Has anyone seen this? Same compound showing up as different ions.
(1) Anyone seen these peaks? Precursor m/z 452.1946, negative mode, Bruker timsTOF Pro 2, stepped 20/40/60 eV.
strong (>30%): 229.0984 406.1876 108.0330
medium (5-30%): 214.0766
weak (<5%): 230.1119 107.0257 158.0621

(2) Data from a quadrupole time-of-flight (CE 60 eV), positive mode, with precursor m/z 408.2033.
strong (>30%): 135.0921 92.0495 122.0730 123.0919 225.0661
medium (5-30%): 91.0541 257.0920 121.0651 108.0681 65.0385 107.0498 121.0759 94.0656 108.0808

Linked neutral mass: 407.1964 from 452.1946 as [M+HCOO]-; 407.1960 from 408.2033 as [M+H]+
Formula	C22H25N5O3
Fragments	from the [M+H]+ precursor, 225.0661 C13H9N2O2+; 135.0921 C8H11N2+; 123.0919 C7H11N2+; 122.0730 C6H8N3+; 92.0495 C6H6N+
Smiles	N(Cc1cccnc1N(C)C)C(=O)Nc1ccc(Oc2ccc(C)cc2OC)nc1
